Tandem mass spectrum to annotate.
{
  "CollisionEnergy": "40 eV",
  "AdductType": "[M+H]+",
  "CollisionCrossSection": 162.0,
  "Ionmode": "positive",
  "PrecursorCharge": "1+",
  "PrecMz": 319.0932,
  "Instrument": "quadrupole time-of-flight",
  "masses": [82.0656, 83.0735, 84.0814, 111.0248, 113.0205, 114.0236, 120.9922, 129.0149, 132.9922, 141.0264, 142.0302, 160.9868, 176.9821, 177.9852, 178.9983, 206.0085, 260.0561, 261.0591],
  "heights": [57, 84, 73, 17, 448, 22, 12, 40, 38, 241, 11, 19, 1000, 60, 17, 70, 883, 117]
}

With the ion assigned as [M+H]+, the free molecule has mass 319.0932 - 1.0073 = 318.0859.
At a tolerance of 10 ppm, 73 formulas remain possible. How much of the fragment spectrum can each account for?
C16H18N2OS2 -0.4 ppm, 92%
C15H14N2O6 +2.3 ppm, 94%
C13H16F2N2O3S +3.0 ppm, 96%
C10H15ClN6O4 +5.0 ppm, 92%
Of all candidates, C13H16F2N2O3S explains the product ions best (+3.0 ppm, RDBE 6).
Candidate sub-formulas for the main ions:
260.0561 C11H12F2NO2S+, loss of C2H5NO
206.0085 C7H6F2NO2S+, loss of C6H11NO
176.9821 C6H3F2O2S+, loss of C7H14N2O
113.0205 C6H3F2+, loss of C7H14N2O3S
84.0814 C5H10N+, loss of C8H7F2NO3S; tetrahydropyridinium (piperidine type)
83.0735 C5H9N+, loss of C8H8F2NO3S
82.0656 C5H8N+, loss of C8H9F2NO3S
Suggested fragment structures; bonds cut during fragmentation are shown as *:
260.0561 *C1CCCCN1S(=O)(=O)c1cccc(F)c1F
206.0085 *CN(*)S(=O)(=O)c1cccc(F)c1F
176.9821 *S(=O)(=O)c1cccc(F)c1F
113.0205 *c1cccc(F)c1F
Taken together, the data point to 1-(2,3-difluorobenzenesulfonyl)-N-methylpiperidine-2-carboxamide (C13H16F2N2O3S; CNC(=O)C1CCCCN1S(=O)(=O)c1cccc(F)c1F).
